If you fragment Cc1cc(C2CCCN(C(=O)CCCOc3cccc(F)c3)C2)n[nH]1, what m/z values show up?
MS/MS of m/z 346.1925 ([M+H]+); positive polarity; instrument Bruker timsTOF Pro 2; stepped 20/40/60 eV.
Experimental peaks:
- Abundant [> 30 %]: 166.134 / 234.161 / 346.193
- Less abundant [5–30 %]: 70.065 / 95.061 / 97.076 / 121.076 / 137.108 / 149.108
- Low abundance [≤ 5 %]: 69.034 / 125.040 / 135.092 / 164.118 / 192.113
